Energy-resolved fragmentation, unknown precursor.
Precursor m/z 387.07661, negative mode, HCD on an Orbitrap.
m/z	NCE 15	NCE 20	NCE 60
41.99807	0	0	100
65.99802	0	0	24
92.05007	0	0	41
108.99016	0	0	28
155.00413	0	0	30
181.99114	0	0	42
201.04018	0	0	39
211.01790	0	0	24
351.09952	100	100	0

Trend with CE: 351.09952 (C14H18F3N2O3S-) dominant early, 41.99807 (CNO-) dominant late.
adduct	[M+Cl]-
fragments	351.09952 C14H18F3N2O3S-, 181.99114 C7H4NO3S-, 108.99016 C3F3O-, 92.05007 C6H6N-, 41.99807 CNO-
formula	C14H19F3N2O3S
smiles	CCCCN(C)S(=O)(=O)c1ccc(NC(=O)CC(F)(F)F)cc1
